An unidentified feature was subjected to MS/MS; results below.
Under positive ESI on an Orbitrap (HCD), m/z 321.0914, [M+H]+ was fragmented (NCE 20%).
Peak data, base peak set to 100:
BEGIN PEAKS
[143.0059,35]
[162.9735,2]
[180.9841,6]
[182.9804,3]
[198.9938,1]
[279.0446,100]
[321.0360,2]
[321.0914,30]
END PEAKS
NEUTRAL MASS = 320.0840
PRECURSOR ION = C15H15ClFN4O+
FORMULA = C15H14ClFN4O
GROUPS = benzene ring; pyrazole; pyrimidine; aryl fluoride; aryl chloride
SMILES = CC(C)n1ncc2c(=O)n(Cc3cccc(Cl)c3F)cnc21
